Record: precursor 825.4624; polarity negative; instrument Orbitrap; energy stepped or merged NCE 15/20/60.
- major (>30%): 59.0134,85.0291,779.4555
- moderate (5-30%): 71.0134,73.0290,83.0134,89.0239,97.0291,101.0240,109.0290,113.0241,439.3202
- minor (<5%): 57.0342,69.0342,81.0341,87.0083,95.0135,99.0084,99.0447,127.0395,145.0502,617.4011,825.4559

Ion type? [M+HCOO]-. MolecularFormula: C42H68O13. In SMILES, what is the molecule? CC1OC(OC2CCC3(C)C(CCC4(C)C3C=CC35OCC6(CCC(C)(C)CC63)C(O)CC45C)C2(C)CO)C(O)C(OC2OC(CO)C(O)C(O)C2O)C1O.
